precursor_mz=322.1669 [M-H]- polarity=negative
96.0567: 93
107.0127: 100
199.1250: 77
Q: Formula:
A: C18H21N5O
Q: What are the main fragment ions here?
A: 199.1250 C13H15N2-, 107.0127 C4HN3O-, 96.0567 C4H6N3-
Q: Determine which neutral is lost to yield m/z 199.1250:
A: C5H5N3O
Q: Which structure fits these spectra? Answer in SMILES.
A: CC1=Nc2ccccc2C12CCN(C(=O)Nc1cnn(C)c1)CC2
Q: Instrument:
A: Orbitrap ID-X
Q: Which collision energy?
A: NCE 60%
